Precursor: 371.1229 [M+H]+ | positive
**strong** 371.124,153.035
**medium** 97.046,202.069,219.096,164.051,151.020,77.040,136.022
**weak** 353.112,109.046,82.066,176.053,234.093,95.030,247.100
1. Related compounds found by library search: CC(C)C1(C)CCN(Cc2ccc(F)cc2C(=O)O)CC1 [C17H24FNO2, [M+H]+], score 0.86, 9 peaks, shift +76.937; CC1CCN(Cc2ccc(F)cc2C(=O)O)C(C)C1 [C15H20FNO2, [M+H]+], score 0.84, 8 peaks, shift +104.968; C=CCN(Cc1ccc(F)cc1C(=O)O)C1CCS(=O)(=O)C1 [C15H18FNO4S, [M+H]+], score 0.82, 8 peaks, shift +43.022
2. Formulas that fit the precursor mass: C20H19FN2O2S (+1.3 ppm), C12H23N2O9P (+4.1 ppm), C11H19FN4O9 (+5.4 ppm), C14H20Cl2N8 (-8.6 ppm), C11H23ClN6O4S (-9.1 ppm); 125 CHNOPSFCl formulas within 10 ppm
3. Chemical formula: C20H19FN2O2S
4. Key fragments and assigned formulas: 219.096 C12H15N2S+, 153.035 C8H6FO2+, 97.046 C6H6F+
5. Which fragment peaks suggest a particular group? 109.046 = fluorobenzyl
6. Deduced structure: O=C(O)c1cc(F)ccc1CN1CCC(c2nc3ccccc3s2)CC1
7. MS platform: Bruker timsTOF Pro 2
8. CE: 20/40/60 eV combined
9. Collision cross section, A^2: 181.8
